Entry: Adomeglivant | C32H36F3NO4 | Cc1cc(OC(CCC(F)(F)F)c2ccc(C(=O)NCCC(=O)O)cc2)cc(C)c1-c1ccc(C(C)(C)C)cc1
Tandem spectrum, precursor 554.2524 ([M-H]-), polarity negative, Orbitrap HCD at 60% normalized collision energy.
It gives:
41.9982 (4, CNO-), 146.0609 (100, C9H8NO-), 218.0818 (59, C12H12NO3-), 251.1435 (6, C18H19O-), 253.1593 (14, C18H21O-)
